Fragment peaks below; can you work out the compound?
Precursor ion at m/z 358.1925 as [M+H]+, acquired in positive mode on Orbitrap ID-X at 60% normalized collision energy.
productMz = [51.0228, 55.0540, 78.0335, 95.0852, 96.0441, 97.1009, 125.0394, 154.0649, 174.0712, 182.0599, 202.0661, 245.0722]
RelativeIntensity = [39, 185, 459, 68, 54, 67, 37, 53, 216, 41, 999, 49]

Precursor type [M+H]+; M(neutral) = 358.1925 - 1.0073 = 357.1852 Da.
There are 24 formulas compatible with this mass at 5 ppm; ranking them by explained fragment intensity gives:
C20H24FN3O2 -0.1 ppm, 100%
C15H27N5O3S +4.9 ppm, 92%
C23H23N3O +3.1 ppm, 89%
C10H22F3N9O2 +1.0 ppm, 78%
C13H32N3O4PS +0.3 ppm, 70%
Note: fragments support C20H24FN3O2 best. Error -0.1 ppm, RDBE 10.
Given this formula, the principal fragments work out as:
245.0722 C13H10FN2O2+, loss of C7H15N
202.0661 C12H9FNO+, loss of C8H16N2O
174.0712 C11H9FN+, loss of C9H16N2O2
154.0649 C11H8N+, loss of C9H17FN2O2
97.1009 C7H13+, loss of C13H12FN3O2
96.0441 C5H6NO+, loss of C15H19FN2O
95.0852 C7H11+, loss of C13H14FN3O2
78.0335 C5H4N+, loss of C15H21FN2O2
55.0540 C4H7+, loss of C16H18FN3O2
In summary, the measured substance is CC1(N)CCCCC1C(=O)NCc1ccc(Oc2cccnc2)c(F)c1, of composition C20H24FN3O2.
